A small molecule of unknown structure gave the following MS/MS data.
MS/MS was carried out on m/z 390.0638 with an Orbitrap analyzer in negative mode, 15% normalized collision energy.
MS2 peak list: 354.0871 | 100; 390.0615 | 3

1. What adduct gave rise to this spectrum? [M+Cl]-
2. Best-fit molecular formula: C16H13F4N3O2
3. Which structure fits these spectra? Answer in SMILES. NC1(C(=O)Nc2ccc(Oc3ccc(C(F)(F)F)cn3)c(F)c2)CC1
